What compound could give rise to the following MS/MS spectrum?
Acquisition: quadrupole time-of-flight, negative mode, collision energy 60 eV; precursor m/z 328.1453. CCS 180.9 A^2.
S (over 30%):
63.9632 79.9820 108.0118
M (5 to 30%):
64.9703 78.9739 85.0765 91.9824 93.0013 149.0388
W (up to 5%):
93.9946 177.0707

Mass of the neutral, [M-H]- basis: 328.1453 + 1.0073 = 329.1526 Da
We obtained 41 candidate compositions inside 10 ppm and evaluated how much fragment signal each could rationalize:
C13H23N5O3S +1.3 ppm, 100%
C10H24FN5O4S -2.2 ppm, 100%
C12H28ClN3O3S -4.3 ppm, 99%
C10H27N5O3S2 -9.0 ppm, 99%
NOTE: C13H23N5O3S and C10H24FN5O4S tie on coverage -> reporting C13H23N5O3S (+1.3 ppm, RDBE 5)
Here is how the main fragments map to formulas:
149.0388 C4H9N2O2S-, loss of C9H13N3O
108.0118 C2H6NO2S-, loss of C11H16N4O
93.0013 C2H5O2S-, loss of C11H17N5O
85.0765 C4H9N2-, loss of C9H13N3O3S
79.9820 H2NO2S-, loss of C13H20N4O
78.9739 HNO2S-, loss of C13H21N4O
63.9632 O2S-, loss of C13H22N5O
Fragment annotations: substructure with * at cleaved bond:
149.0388 *N1CCN(S(*)(=O)=O)CC1
108.0118 *N(*)S(=O)(=O)CC
93.0013 *S(=O)(=O)CC
85.0765 *N1CCN(*)CC1
ID: CCc1nn(C)cc1NC(=O)N1CCN(S(=O)(=O)CC)CC1  FORMULA: C13H23N5O3S
